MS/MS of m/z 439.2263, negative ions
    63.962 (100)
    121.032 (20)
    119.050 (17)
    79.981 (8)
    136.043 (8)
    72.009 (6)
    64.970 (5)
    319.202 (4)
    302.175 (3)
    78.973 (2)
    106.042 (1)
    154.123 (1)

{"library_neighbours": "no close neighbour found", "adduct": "[M-H]-", "formula": "C22H36N2O5S", "precursor_ion": "C22H35N2O5S-", "class": "Carboxylic acids and derivatives / Amino acids, peptides, and analogues", "smiles": "C(c1ccc(OCCCCC2CCNCC2)cc1)C(NS(=O)(=O)CCCC)C(=O)O", "name": "tirofiban", "instrument": "Orbitrap ID-X", "collision_energy": "NCE 60%"}
